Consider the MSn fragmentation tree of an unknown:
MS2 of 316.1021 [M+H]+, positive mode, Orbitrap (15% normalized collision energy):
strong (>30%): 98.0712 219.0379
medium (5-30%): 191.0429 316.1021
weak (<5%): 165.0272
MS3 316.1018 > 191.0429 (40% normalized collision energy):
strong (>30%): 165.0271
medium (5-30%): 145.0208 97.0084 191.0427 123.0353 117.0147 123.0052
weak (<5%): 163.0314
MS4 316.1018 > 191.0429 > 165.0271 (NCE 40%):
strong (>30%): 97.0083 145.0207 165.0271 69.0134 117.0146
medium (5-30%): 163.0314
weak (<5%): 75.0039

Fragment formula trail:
C12H13F3N5O2+ -(C5H7N3O)-> C7H6F3N2O+ -(C2H2)-> C5H4F3N2O+
Molecular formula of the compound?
C12H12F3N5O2
Best-matching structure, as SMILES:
Cc1cc(NC(=O)C(C)n2nc(C(F)(F)F)ccc2=O)n[nH]1
